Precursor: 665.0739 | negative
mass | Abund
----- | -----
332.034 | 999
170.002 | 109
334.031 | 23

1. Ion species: [2M-H]-
2. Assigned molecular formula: C16H12ClNO5
3. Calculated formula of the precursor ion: C32H23Cl2N2O10-
4. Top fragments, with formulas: 332.034 C16H11ClNO5-; 170.002 C7H5ClNO2-
5. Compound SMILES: c1c(Cl)cc(C(=O)O)cc1NC(=O)C1COc2ccccc2O1
6. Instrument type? Bruker timsTOF Pro 2
7. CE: 20 eV
8. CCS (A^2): 253.2
